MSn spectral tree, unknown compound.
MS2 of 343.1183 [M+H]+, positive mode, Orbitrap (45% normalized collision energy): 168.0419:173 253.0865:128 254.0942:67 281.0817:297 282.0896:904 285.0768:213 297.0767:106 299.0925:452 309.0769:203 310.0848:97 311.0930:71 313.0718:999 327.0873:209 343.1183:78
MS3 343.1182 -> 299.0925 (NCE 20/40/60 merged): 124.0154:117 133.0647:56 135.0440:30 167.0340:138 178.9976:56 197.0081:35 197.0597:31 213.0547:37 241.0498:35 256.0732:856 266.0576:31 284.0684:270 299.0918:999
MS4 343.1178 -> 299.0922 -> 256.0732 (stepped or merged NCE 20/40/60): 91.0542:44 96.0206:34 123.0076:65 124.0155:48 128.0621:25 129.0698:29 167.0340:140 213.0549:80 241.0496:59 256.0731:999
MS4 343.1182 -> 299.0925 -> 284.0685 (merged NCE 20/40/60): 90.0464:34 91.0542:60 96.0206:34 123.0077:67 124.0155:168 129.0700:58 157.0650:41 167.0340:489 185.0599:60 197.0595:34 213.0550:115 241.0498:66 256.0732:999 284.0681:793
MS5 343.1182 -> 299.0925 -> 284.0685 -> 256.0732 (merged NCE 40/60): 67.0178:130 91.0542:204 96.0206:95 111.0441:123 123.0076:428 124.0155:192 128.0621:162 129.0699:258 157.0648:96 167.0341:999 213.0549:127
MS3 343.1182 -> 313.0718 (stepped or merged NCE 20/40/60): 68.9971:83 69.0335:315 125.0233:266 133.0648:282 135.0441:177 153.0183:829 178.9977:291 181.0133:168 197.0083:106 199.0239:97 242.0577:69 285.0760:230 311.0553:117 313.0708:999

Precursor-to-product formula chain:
C19H19O6+ -(C2H4O)-> C17H15O5+ -(C2H3O)-> C15H12O4+
C19H19O6+ -(C2H4O)-> C17H15O5+ -(CH3)-> C16H12O5+ -(CO)-> C15H12O4+
C19H19O6+ -(C2H6)-> C17H13O6+
1. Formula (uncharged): C19H18O6
2. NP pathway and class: Shikimates and Phenylpropanoids; Flavonoids
3. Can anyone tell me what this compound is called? Scutellarein tetramethyl ether
4. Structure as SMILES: COc1ccc(-c2cc(=O)c3c(OC)c(OC)c(OC)cc3o2)cc1
5. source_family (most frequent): Lamiaceae
